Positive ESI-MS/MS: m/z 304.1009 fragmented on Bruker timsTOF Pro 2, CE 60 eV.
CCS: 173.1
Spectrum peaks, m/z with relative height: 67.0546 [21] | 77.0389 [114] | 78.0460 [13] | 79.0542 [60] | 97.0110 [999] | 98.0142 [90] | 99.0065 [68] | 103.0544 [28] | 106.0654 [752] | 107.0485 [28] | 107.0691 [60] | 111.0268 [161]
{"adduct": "[M+H]+", "formula": "C16H17NO3S", "groups": "carboxylic acid; amide; benzene ring; thiophene", "smiles": "O=C(O)CCc1ccc(NC(=O)CCc2ccsc2)cc1"}
